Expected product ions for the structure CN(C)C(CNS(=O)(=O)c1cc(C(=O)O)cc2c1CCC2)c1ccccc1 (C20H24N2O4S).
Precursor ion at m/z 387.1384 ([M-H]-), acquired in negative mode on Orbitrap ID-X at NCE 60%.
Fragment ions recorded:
strong (>30%): 63.9620 [O2S-] 64.9698 [HO2S-]
medium (5-30%): 165.0248 [C8H7NOS-] 181.0323 [C9H9O2S-] 227.0858 [C10H15N2O2S-]
weak (<5%): 61.9702 [NOS-] 76.0187 115.0546 [C9H7-] 161.0603 [C10H9O2-]
